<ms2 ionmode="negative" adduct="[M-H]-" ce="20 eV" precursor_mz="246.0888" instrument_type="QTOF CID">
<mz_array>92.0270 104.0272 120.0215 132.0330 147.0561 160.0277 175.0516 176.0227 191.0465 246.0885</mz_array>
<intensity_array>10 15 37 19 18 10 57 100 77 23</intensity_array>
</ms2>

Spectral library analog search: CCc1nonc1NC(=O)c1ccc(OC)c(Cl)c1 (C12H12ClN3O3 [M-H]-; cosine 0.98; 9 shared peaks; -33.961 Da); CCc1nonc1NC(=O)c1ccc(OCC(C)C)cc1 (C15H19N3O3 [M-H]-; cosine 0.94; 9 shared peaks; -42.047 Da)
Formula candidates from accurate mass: C12H13N3O3 (+1.6 ppm), C7H14ClN7O (+5.0 ppm), C12H16ClF2N (+8.7 ppm); 14 CHNOPSFCl formulas within 10 ppm
Write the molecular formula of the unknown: C12H13N3O3
Which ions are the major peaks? 120.0215 C5H2N3O-, 92.0270 C4H2N3-
Ring/double-bond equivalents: 8
What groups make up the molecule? amide; methoxy; benzene ring
Canonical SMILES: CCc1nonc1NC(=O)c1ccc(OC)cc1
